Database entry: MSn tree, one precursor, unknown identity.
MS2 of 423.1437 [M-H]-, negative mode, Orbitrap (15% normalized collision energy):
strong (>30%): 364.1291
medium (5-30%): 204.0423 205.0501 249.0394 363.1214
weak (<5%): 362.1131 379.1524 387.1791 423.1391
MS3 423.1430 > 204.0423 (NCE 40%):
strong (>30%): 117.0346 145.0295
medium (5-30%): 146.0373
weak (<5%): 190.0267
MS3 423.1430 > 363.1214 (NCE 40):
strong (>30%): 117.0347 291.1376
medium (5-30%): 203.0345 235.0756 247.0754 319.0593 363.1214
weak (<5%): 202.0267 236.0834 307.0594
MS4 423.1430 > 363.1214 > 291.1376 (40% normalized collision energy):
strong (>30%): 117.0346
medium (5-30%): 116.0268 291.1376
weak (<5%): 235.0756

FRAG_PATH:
C24H23O7- -(C13H15O3)-> C11H8O4-
C24H23O7- -(C2H4O2)-> C22H19O5- -(C2O3)-> C20H19O2-
FORMULA	C24H24O7
SMILES	COC(=O)C1(Cc2ccc(O)c(CC=C(C)C)c2)OC(=O)C(O)=C1c1ccc(O)cc1
NAME	butyrolactone i
MAIN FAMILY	Trichocomaceae
